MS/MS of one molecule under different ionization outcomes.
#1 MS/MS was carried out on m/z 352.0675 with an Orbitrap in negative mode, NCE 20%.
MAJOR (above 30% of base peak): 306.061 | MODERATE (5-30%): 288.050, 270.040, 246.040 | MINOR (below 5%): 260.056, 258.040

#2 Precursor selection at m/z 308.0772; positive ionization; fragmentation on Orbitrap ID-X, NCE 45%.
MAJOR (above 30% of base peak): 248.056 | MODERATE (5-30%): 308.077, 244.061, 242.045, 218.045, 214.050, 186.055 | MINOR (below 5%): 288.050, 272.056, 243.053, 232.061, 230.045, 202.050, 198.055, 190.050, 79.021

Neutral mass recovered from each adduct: 307.0693 from 352.0675 as [M+HCOO]-; 307.0699 from 308.0772 as [M+H]+.
MolecularFormula:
C14H13NO7
Label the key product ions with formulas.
from the [M+HCOO]- precursor, 306.061 C14H12NO7-, 288.050 C14H10NO6-, 270.040 C14H8NO5-, 246.040 C12H8NO5-
From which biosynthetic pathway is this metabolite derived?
Alkaloids; Tyrosine alkaloids; Amarylidaceae alkaloids
Please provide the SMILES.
O=C1NC2C(=CC(O)C(O)C2O)c2cc3c(c(O)c21)OCO3
What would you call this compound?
Narciclasine
Which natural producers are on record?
Hymenocallis littoralis, Lycoris sanguinea, Lycoris radiata, Lycoris longituba and 2 more
